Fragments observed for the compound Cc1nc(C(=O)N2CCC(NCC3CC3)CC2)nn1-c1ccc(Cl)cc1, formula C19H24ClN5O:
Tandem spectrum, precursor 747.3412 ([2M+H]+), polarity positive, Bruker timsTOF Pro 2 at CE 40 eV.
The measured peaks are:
374.1745	100
320.1264	6
291.1008	16
